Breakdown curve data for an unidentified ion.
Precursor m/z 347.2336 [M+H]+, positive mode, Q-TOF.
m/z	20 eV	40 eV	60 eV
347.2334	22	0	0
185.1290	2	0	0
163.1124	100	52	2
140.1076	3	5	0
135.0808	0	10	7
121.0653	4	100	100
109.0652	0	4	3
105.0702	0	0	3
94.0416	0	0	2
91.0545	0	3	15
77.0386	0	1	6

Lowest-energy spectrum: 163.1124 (C11H15O+) on top. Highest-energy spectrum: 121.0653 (C8H9O+) on top.
FRAGMENTS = 163.1124 C11H15O+; 121.0653 C8H9O+; 91.0545 C7H7+
FORMULA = C20H30N2O3
SMILES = COc1ccc(C(NC(=O)CN2CCOC3(CCC3)C2)C(C)C)cc1
